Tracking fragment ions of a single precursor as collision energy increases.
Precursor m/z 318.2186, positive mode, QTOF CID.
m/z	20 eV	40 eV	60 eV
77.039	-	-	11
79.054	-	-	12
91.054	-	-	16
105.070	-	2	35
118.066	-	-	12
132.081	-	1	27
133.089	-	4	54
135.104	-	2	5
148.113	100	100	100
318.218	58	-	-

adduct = [M+H]+
fragments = 148.113 C10H14N+, 133.089 C9H11N+, 132.081 C9H10N+, 118.066 C8H8N+, 105.070 C8H9+, 91.054 C7H7+, 77.039 C6H5+
formula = C18H27N3O2
smiles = CC(=O)N1CCC(NC(=O)CN(C)c2cc(C)cc(C)c2)CC1
name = N-(1-acetylpiperidin-4-yl)-2-[(3,5-dimethylphenyl)(methyl)amino]acetamide
